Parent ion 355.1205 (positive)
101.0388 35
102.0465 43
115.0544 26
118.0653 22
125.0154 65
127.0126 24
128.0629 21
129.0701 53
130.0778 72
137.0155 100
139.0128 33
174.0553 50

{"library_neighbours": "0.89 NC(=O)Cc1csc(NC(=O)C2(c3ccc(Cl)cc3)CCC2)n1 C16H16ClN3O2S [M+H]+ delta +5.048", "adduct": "[M+H]+", "neutral_mass": "354.1135", "candidate_formulas": "C20H19ClN2O2 (-0.8 ppm), C15H22ClF3N2S (-3.4 ppm), C13H15F5N4O2 (+4.8 ppm), C13H18N6O4S (+6.2 ppm), C16H14F4N4O (+8.0 ppm); 96 CHNOPSFCl formulas within 10 ppm", "formula": "C20H19ClN2O2", "precursor_ion": "C20H20ClN2O2+", "fragments": "174.0553 C10H8NO2+; 137.0155 C8H6Cl+; 130.0778 C10H10+; 129.0701 C10H9+; 125.0154 C7H6Cl+", "groups": "amide; lactam; benzene ring; aryl chloride", "smiles": "O=C1CCc2cc(C(=O)NC3(c4ccc(Cl)cc4)CCC3)ccc2N1", "instrument": "Bruker timsTOF Pro 2", "collision_energy": "60 eV", "ccs": "190.5"}
